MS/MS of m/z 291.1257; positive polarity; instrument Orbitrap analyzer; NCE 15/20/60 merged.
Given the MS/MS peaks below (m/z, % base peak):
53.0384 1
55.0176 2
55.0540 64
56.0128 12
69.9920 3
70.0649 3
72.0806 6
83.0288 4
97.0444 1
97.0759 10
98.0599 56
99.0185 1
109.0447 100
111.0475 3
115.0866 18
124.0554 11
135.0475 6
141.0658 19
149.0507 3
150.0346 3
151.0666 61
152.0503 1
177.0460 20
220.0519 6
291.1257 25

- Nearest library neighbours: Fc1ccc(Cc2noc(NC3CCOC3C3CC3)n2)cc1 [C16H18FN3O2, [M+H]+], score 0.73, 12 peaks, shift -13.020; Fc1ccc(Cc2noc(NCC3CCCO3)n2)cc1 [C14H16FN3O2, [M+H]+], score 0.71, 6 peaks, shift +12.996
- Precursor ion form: [M+H]+
- Which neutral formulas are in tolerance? C13H22O5S (-1.3 ppm), C14H15FN4O2 (+1.8 ppm), C11H16F2N4O3 (-2.1 ppm), C11H19ClF4N2 (+3.9 ppm); 14 CHNOPSFCl formulas within 5 ppm
- Write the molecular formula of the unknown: C14H15FN4O2
- What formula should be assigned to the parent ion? C14H16FN4O2+
- Main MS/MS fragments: 177.0460 C9H6FN2O+; 151.0666 C8H8FN2+; 109.0447 C7H6F+; 98.0599 C5H8NO+; 55.0540 C4H7+
- Neutral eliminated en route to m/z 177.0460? C5H10N2O
- Propose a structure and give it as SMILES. O=C(Nc1nc(Cc2ccc(F)cc2)no1)N1CCCC1
